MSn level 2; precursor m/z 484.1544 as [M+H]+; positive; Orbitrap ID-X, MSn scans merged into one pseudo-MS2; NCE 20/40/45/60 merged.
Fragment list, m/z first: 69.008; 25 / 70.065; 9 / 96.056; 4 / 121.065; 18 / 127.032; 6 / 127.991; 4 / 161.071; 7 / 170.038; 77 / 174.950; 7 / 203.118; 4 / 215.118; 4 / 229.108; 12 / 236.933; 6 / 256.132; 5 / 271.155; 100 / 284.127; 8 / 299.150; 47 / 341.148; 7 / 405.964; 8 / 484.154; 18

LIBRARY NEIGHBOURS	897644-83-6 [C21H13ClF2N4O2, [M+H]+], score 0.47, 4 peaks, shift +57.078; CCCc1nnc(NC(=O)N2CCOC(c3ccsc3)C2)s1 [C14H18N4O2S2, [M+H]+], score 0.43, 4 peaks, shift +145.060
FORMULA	C24H23ClFN5O3
CLASS	Organic nitrogen compounds > Organonitrogen compounds > Amines
GROUPS	methoxy; aniline nitrogen; benzene ring; imidazole; pyrimidine; aryl fluoride; aryl chloride
SMILES	c1(Cl)cccc(F)c1Cn1c(=O)c2c(nc3n2CC(C)CN3c2cccc(OC)c2)n(C)c1=O
